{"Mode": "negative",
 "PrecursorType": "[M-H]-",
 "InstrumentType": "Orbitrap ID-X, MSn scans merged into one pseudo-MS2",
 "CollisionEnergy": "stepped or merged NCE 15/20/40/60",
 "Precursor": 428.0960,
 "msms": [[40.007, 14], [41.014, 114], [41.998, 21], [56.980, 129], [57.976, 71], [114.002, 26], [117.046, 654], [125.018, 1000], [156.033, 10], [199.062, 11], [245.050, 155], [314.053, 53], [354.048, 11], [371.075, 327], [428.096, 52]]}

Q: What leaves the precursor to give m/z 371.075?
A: C2H3NO
Q: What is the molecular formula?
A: C18H19N7O2S2
Q: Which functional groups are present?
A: amide; imide; urea; thioether; benzene ring
Q: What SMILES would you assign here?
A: CNC(=O)NC(=O)CSc1nnc(CSc2ccc(C)nn2)n1-c1ccccc1
